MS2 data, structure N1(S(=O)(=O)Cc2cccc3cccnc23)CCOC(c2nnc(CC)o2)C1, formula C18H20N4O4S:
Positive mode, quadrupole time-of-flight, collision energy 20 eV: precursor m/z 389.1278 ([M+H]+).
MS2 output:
Strong [30-100%] at m/z 206.0276.
Medium [5-30%] at m/z 142.0656 / 208.0245.
CCS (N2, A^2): 183.6
